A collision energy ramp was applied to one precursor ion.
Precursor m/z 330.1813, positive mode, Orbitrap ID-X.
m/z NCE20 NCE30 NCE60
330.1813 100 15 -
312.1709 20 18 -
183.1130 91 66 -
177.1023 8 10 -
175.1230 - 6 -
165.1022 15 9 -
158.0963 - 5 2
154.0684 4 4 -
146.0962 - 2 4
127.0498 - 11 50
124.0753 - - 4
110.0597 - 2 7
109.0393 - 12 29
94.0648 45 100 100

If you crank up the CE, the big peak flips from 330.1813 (C18H24N3O3+) to 94.0648 (C6H8N+).
- Anyone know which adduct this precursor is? [M+H]+
- Which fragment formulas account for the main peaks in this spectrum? 312.1709 C18H22N3O2+, 183.1130 C9H15N2O2+, 177.1023 C10H13N2O+, 165.1022 C9H13N2O+, 109.0393 C5H5N2O+, 94.0648 C6H8N+
- Provide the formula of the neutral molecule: C18H23N3O3
- Which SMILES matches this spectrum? Cc1noc(C)c1CC(=O)N1CCC(O)(Cc2ccncc2)CC1
